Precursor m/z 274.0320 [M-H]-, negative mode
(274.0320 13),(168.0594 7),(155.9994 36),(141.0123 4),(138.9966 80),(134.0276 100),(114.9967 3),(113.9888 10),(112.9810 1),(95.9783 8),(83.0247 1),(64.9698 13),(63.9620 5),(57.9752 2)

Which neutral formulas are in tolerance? C9H13N3O3S2 (-2.0 ppm), C7H13ClF2N3O2P (-3.3 ppm), C11H14ClNO3S (+3.6 ppm); 24 CHNOPSFCl formulas within 5 ppm
Suggest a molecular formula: C9H13N3O3S2
What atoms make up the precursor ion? C9H12N3O3S2-
Which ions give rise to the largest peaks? 141.0123 C5H5N2OS-; 138.9966 C5H3N2OS-; 134.0276 C4H8NO2S-; 95.9783 C3N2S-; 64.9698 HO2S-; 63.9620 O2S-
Connectivity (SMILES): CC(=O)Nc1ncc(S(=O)(=O)NCC2CC2)s1
MS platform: Orbitrap ID-X
Collision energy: NCE 30
